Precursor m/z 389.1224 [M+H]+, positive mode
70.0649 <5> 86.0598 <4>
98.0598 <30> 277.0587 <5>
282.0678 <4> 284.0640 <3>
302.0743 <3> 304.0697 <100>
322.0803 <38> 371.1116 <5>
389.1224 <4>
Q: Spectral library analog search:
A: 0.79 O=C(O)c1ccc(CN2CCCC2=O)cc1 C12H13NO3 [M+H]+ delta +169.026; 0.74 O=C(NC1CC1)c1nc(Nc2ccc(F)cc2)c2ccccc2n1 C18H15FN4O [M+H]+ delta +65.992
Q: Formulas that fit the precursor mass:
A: C15H27Cl2FN2O2S (-0.8 ppm), C19H15F3N4O2 (+1.1 ppm), C14H13FN10O3 (-1.3 ppm), C15H24Cl2F2N2O3 (+4.9 ppm); 82 CHNOPSFCl formulas within 5 ppm
Q: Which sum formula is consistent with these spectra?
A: C19H15F3N4O2
Q: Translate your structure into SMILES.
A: C(c1cccc(NC(=O)c2cnc(C(F)(F)F)c(C#N)c2)c1)N1CCCC1=O
Q: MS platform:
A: Orbitrap ID-X
Q: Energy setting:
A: 30% (normalized)
